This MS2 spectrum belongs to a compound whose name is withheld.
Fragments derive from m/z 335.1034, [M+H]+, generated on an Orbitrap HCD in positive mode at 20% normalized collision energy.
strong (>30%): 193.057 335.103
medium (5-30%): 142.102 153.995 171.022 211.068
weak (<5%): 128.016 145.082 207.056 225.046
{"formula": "C14H17F3N2O2S", "smiles": "NC(=O)c1ccc(C(=O)NCC2CCC(C(F)(F)F)CC2)s1"}
